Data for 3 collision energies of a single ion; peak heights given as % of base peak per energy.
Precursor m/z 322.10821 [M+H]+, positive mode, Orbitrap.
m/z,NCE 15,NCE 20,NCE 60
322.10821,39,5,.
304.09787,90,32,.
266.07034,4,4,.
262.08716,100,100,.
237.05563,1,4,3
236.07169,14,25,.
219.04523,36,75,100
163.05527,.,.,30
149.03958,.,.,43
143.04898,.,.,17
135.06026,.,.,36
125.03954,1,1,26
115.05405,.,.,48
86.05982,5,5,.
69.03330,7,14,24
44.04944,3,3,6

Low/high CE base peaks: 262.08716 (C14H13FNO3+) / 219.04523 (C12H8FO3+).
Label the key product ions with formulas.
304.09787 C16H15FNO4+, 262.08716 C14H13FNO3+, 236.07169 C12H11FNO3+, 219.04523 C12H8FO3+, 163.05527 C10H8FO+, 143.04898 C10H7O+, 125.03954 C7H6FO+, 69.03330 C4H5O+
Empirical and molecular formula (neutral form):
C16H16FNO5
Connectivity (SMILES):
CC(CC(=O)O)NC(=O)c1ccc(COc2ccc(F)cc2)o1
Compound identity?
3-({5-[(4-fluorophenoxy)methyl]furan-2-yl}formamido)butanoic acid
